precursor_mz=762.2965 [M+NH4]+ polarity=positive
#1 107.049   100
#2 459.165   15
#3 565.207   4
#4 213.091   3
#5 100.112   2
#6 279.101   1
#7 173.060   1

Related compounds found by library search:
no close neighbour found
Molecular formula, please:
C37H44O16
What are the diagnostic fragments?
107.049 = hydroxybenzyl
Count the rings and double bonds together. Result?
16
Identify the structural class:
Carbohydrates and carbohydrate conjugates
Q: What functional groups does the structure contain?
ester; phenol; alcohol; glycoside; benzene ring
Give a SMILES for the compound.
CC(=O)OC(C)C(O)(Cc1ccc(O)cc1)C(=O)OC(C)C(O)(Cc1ccc(O)cc1)C(=O)OCc1ccc(OC2OC(CO)C(O)C(O)C2O)cc1
Which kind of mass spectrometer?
Orbitrap ID-X
Energy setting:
NCE 20
